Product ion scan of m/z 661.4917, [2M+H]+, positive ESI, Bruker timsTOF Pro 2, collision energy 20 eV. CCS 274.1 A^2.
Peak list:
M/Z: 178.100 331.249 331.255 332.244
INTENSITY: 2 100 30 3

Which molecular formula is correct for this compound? C19H30N4O
What's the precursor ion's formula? C38H61N8O2+
SMILES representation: N(C(=O)N(CC1CCCCC1)C1CC1)c1cc(C2CC2)n(CC)n1
